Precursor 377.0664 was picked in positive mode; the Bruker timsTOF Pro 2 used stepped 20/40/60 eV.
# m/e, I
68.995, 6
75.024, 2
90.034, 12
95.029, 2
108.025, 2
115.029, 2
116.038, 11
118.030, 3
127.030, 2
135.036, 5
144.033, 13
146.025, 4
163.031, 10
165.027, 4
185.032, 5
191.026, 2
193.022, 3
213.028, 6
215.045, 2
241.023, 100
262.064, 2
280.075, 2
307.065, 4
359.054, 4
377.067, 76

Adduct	[M+H]+
Formula	C17H8F4N4O2
Groups	amide; nitrile; benzene ring; trifluoromethyl; aryl fluoride
Smiles	N#Cc1c(F)cccc1NC(=O)c1ccc(-c2noc(C(F)(F)F)n2)cc1
